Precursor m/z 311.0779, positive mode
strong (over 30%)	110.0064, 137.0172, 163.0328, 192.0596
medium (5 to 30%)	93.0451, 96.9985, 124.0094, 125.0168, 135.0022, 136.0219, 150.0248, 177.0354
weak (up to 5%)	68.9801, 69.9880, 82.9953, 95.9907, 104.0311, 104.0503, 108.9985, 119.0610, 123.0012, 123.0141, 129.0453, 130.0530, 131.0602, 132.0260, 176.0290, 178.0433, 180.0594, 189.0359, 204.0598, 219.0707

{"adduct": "[M+H]+", "candidate_formulas": "C9H16Cl2N6O2 (-1.8 ppm), C13H12F2N4OS (+2.0 ppm), C12H16F2O5S (+6.4 ppm); 63 CHNOPSFCl formulas within 10 ppm", "formula": "C13H12F2N4OS", "fragments": "192.0596 C9H10N3S+, 163.0328 C8H7N2S+, 150.0248 C7H6N2S+, 137.0172 C6H5N2S+, 104.0311 C4H4F2N+", "rdbe": "9", "groups": "thiophene, pyrimidine", "smiles": "CCc1nc(NCc2cc(C(F)F)on2)c2ccsc2n1", "instrument": "Bruker timsTOF Pro 2", "collision_energy": "60 eV", "ccs": "171.9"}
